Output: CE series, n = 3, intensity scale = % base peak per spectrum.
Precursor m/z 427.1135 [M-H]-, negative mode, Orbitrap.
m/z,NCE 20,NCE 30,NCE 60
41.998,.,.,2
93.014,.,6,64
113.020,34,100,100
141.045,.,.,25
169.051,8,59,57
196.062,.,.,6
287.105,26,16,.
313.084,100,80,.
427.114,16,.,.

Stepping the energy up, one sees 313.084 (C17H9N6O-) lose its lead to 113.020 (C6H3F2-).
1. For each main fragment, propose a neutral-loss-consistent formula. 313.084 C17H9N6O-, 287.105 C16H11N6-, 113.020 C6H3F2-, 93.014 C6H2F-
2. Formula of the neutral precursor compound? C23H14F2N6O
3. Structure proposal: c1(F)cccc(F)c1C(=O)Nc1cccc(-c2ccc3nnc(-c4ccncc4)n3n2)c1
